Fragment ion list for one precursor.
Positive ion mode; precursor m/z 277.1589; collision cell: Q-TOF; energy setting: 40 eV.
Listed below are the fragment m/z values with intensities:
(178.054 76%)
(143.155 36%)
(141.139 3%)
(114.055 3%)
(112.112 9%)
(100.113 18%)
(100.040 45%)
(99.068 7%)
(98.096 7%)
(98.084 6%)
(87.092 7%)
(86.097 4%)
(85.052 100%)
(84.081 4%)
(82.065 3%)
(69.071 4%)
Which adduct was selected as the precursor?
[M+H]+
Fragment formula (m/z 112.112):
C7H14N+
Empirical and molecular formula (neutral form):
C12H24N2O3S
IHD?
2
Structure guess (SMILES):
CCS(=O)(=O)CC(=O)N1CCN(C)CC1C(C)C
